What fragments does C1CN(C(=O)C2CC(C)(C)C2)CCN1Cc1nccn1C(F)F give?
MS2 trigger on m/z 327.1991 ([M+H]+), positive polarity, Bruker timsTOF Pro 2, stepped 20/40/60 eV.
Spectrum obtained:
83.086	6 [C6H11+]
99.092	32 [C5H11N2+]
154.123	3 [C9H16NO+]
209.165	100 [C12H21N2O+]
217.126	16 [C9H15F2N4+]
327.199	44 [C16H25F2N4O+]
CCS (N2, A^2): 177.6
